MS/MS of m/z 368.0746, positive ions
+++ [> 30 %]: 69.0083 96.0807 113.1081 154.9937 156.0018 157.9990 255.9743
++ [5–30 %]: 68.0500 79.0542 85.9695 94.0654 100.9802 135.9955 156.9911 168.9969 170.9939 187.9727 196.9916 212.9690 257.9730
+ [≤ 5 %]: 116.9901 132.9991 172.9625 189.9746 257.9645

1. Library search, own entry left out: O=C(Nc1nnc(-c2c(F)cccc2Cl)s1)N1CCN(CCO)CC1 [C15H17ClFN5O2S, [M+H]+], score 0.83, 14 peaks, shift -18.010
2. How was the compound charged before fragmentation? [M+H]+
3. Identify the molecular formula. C15H15ClFN5OS
4. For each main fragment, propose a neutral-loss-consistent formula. 255.9743 C9H4ClFN3OS+; 212.9690 C8H3ClFN2S+; 113.1081 C6H13N2+; 96.0807 C6H10N+; 69.0083 C2HN2O+
5. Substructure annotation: secondary amine, urea, benzene ring, piperidine, piperazine, aryl fluoride, aryl chloride
6. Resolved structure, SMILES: O=C(Nc1nnc(-c2c(F)cccc2Cl)s1)N1CC2CCC1CN2
7. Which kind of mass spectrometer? Bruker timsTOF Pro 2
8. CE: 60 eV
9. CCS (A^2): 184.3
